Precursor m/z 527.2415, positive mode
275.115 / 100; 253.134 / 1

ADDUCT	[2M+Na]+
FORMULA	C16H16N2O
FRAGMENTS	275.115 C16H16N2NaO+
INSTRUMENT	Bruker timsTOF Pro 2
COLLISION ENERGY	stepped 20/40/60 eV
CCS	234.7
